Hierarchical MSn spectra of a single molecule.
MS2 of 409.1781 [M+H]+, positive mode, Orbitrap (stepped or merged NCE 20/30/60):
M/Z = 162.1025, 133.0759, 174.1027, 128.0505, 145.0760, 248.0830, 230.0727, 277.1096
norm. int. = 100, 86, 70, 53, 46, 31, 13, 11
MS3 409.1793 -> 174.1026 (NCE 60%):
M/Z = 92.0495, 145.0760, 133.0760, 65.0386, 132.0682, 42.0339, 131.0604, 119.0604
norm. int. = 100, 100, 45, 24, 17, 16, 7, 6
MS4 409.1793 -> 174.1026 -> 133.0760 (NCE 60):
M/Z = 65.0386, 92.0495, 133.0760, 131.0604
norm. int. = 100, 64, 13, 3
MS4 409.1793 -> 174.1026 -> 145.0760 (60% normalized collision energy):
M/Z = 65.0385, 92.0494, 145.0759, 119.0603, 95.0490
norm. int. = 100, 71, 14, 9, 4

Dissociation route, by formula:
C21H22FN6O2+ -(C11H10FN3O2)-> C10H12N3+ -(C2H3N)-> C8H9N2+
C21H22FN6O2+ -(C11H10FN3O2)-> C10H12N3+ -(CH3N)-> C9H9N2+
Deduce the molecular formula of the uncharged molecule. C21H21FN6O2
Which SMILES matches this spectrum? c1(F)cccnc1CNC(=O)c1coc(CCNCCc2nc3ccccc3[nH]2)n1
